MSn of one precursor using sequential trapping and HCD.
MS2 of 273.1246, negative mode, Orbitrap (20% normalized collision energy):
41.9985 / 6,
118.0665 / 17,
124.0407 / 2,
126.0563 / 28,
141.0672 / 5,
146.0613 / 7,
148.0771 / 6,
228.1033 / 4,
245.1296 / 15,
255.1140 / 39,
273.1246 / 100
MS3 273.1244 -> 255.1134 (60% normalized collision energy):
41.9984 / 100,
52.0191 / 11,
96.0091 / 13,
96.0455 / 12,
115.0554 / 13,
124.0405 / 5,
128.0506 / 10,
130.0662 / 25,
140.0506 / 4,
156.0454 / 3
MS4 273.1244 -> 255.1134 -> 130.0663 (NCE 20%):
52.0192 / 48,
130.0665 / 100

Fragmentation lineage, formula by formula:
C15H17N2O3- -(H2O)-> C15H15N2O2- -(C6H7NO2)-> C9H8N-
Precursor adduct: [M-H]-
Composition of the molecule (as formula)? C15H18N2O3
Best-matching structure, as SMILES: O=C1CC(C(=O)NC2c3ccccc3CC2O)CCN1
